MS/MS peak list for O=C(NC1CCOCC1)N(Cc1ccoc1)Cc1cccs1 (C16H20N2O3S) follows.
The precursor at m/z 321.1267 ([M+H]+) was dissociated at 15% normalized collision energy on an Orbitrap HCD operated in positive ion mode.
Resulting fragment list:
110.0597 100 C6H8NO+
97.0103 43 C5H5S+
321.1264 13 C16H21N2O3S+
81.0332 11 C5H5O+
237.1233 4 C12H17N2O3+
